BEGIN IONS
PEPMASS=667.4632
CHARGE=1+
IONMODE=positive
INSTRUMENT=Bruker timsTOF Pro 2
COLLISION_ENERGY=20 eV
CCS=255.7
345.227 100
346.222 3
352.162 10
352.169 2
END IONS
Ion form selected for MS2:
[2M+Na]+
What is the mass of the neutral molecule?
322.2369
What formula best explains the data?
C17H30N4O2
